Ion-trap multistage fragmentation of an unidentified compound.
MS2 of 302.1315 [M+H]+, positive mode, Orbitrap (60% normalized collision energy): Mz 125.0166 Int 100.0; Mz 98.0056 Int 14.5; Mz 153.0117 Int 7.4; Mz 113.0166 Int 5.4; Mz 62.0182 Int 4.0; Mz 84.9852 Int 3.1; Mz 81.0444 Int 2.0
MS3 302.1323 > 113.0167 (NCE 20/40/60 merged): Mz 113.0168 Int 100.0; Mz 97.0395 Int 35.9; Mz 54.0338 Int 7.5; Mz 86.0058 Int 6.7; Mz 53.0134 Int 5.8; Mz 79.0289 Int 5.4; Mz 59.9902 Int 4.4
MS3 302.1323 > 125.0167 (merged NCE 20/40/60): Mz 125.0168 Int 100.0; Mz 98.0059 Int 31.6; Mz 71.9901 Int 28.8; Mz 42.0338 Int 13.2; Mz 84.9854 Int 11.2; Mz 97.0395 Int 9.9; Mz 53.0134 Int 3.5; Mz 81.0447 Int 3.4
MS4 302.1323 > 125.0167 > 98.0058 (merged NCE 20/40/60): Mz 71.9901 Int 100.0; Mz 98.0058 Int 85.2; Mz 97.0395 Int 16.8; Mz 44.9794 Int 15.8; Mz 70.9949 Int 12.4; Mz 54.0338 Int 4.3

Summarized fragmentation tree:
C16H20N3OS+ -(C12H15NO)-> C4H5N2S+
C16H20N3OS+ -(C11H15NO)-> C5H5N2S+ -(CHN)-> C4H4NS+
Question: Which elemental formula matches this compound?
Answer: C16H19N3OS
Question: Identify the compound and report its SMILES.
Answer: CCC(C)c1ccc(NC(=O)CSc2ncccn2)cc1
